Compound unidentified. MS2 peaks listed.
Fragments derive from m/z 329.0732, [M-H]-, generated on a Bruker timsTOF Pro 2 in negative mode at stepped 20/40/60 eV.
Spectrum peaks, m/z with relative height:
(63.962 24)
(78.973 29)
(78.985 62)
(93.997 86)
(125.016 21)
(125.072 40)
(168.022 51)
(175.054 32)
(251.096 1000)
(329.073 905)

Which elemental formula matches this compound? C14H19ClN2O3S. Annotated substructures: amide; sulfonamide; benzene ring; pyrrolidine; aryl chloride. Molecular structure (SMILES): Cc1ccc(C(=O)NCC2CCN(S(C)(=O)=O)C2)cc1Cl.
